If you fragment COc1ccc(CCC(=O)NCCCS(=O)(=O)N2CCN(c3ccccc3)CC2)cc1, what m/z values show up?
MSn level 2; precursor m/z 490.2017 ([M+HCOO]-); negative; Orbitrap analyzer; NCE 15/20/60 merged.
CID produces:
44.9976	999
64.9696	101
282.9731	75
